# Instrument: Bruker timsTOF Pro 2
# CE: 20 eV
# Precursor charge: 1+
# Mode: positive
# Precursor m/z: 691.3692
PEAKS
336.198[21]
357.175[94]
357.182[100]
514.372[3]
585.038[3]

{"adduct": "[2M+Na]+", "formula": "C18H26N2O4", "precursor_ion": "C36H52N4NaO8+"}
